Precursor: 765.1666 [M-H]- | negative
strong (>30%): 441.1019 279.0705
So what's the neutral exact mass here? 766.1745
Proposed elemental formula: C37H34O18
What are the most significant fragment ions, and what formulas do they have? 441.1019 C19H21O12-
To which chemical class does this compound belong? Hexacarboxylic acids and derivatives
Annotated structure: CC(C)C(=O)OC(C(=O)O)C(OC(=O)C=Cc1ccc(O)c(O)c1)C(OC(=O)C=Cc1ccc(O)c(O)c1)C(OC(=O)C=Cc1ccc(O)c(O)c1)C(=O)O
Instrument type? Orbitrap ID-X
Collision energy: NCE 20%
